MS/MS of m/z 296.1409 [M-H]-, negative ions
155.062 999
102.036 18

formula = C17H19N3O2
fragments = 155.062 C10H7N2-
smiles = O=C(NC1CCC(O)CC1)c1cnc(-c2ccccc2)nc1
name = N-(4-hydroxycyclohexyl)-2-phenylpyrimidine-5-carboxamide
instrument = Bruker timsTOF Pro 2
collision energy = 60 eV
ccs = 178.6
